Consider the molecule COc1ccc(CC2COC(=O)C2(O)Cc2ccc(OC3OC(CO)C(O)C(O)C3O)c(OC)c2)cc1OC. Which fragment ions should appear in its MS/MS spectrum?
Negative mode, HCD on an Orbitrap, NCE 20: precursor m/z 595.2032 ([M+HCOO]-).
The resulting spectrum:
mz=44.998, RelativeIntensity=25.5, id=CHO2- / mz=207.050, RelativeIntensity=3.7 / mz=387.145, RelativeIntensity=100.0, id=C21H23O7-
